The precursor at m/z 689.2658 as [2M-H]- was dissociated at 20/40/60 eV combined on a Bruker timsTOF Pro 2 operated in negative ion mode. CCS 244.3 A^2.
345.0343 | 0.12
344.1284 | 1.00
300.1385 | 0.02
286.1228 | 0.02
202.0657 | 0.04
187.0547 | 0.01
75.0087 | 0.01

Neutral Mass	345.1358
Formula	C14H23N3O5S
Fragments	344.1284 C14H22N3O5S-; 202.0657 C7H12N3O2S-
Smiles	CCn1nc(C)c(S(=O)(=O)N2CCC(OCC(=O)O)CC2)c1C
Name	2-({1-[(1-ethyl-3,5-dimethyl-1H-pyrazol-4-yl)sulfonyl]piperidin-4-yl}oxy)acetic acid
